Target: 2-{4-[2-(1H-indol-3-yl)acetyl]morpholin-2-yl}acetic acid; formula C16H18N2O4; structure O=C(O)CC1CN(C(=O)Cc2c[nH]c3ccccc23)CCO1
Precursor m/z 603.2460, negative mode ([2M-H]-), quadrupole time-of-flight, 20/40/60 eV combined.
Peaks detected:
strong (>30%): 301.119 [C16H17N2O4-]
medium (5-30%): 144.067 [C6H10NO3-] 174.055 257.129 [C15H17N2O2-]
weak (<5%): 156.045 [C10H6NO-]
Ion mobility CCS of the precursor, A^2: 239.3
